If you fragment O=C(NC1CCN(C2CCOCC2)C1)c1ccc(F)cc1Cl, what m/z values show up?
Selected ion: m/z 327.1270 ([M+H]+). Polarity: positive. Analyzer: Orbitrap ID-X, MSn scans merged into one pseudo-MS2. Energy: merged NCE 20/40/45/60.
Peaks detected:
mass	relative abundance (%)
327.127	100
156.985	32
82.065	23
70.065	16
156.996	16
108.984	15
110.096	9
67.054	9
